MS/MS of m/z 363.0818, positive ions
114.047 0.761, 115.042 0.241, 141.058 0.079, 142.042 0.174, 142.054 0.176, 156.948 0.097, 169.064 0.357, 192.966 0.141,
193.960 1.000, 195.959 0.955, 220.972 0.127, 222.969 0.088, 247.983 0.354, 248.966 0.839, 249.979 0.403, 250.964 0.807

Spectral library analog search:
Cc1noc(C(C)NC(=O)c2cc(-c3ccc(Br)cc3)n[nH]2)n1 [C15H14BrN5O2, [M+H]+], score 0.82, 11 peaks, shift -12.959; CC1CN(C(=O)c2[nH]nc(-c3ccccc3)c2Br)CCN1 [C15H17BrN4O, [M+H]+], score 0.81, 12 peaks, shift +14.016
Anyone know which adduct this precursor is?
[M+H]+
State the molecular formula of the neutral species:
C16H19BrN4O
Elucidated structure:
CCN1CCN(C(=O)c2cc(-c3ccc(Br)cc3)n[nH]2)CC1
Name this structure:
1-[3-(4-BROMOPHENYL)-1H-PYRAZOLE-5-CARBONYL]-4-ETHYLPIPERAZINE
Instrument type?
Bruker timsTOF Pro 2
Collision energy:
60 eV
CCS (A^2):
187.9
